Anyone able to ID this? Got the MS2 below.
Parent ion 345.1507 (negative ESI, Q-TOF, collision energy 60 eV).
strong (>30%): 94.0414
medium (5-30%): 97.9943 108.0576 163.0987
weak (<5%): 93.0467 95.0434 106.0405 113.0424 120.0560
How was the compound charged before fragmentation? [M-H]-
Top-ranked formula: C16H22N6OS
Enter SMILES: CCC(C)c1csc(NC(=O)N2CCN(c3cnccn3)CC2)n1
Proper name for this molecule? N-[4-(butan-2-yl)-1,3-thiazol-2-yl]-4-(pyrazin-2-yl)piperazine-1-carboxamide
